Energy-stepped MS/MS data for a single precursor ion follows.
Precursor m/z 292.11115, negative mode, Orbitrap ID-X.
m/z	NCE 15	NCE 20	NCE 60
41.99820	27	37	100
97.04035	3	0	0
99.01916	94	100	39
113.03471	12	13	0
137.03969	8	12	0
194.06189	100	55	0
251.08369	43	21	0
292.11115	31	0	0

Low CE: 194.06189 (C10H9FNO2-) most intense. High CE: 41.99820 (CNO-) most intense.
ADDUCT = [M-H]-
FRAGMENTS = 194.06189 C10H9FNO2-, 41.99820 CNO-
FORMULA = C14H16FN3O3
SMILES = Cc1nocc1NC(=O)NCC(C)(O)c1ccc(F)cc1
